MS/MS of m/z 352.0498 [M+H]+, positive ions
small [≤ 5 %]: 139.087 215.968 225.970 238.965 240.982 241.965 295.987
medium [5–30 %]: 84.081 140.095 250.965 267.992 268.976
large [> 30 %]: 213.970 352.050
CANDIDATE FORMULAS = C13H13ClF3N3OS (+1.5 ppm), C12H15Cl2F4NO2 (+2.6 ppm), C11H7ClFN9O2 (+8.5 ppm); 117 CHNOPSFCl formulas within 10 ppm
FORMULA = C13H13ClF3N3OS
FRAGMENTS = 267.992 C8H6ClF3N3S+, 213.970 C6H4ClF3NS+, 140.095 C7H12N2O+
SMILES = CC(C)(C)c1nc(CSc2ncc(C(F)(F)F)cc2Cl)no1
NAME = 2-{[(5-tert-butyl-1,2,4-oxadiazol-3-yl)methyl]sulfanyl}-3-chloro-5-(trifluoromethyl)pyridine
INSTRUMENT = Bruker timsTOF Pro 2
COLLISION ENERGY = 20 eV
CCS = 173.2
